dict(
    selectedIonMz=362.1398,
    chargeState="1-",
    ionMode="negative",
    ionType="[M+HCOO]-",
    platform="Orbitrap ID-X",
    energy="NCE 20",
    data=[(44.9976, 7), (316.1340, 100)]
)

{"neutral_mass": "317.1416", "precursor_ion": "C22H20NO4-", "fragments": "316.1340 C21H18NO2-", "neutral_losses": "CH2O2 (formic acid from the adduct) to 316.1340", "formula": "C21H19NO2", "rdbe": "13", "groups": "amide, alcohol, benzene ring", "smiles": "Cc1ccc(C(=O)Nc2cccc(C(O)c3ccccc3)c2)cc1"}
